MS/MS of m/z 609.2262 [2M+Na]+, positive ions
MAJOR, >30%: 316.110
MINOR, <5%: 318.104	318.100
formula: C14H19N3O2S
rdbe: 7
instrument: Bruker timsTOF Pro 2
collision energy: 20 eV
ccs: 246.8
